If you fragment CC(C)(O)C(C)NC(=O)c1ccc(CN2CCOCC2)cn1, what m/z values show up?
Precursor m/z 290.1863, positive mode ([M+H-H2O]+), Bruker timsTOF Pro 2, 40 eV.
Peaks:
peak|MZ|height (%)|Annotation
1|100.0757|100|C5H10NO+
2|137.0713|13|C7H9N2O+
3|177.1031|10|C10H13N2O+
4|92.0506|10|C6H6N+
5|120.0461|10|C7H6NO+
6|187.1228|6|C12H15N2+
7|120.0805|5|
8|205.1327|4|C12H17N2O+
9|79.0547|4|
10|147.0919|4|C9H11N2+
11|109.0761|3|C6H9N2+
12|119.0600|3|C7H7N2+
Collision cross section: 171.4
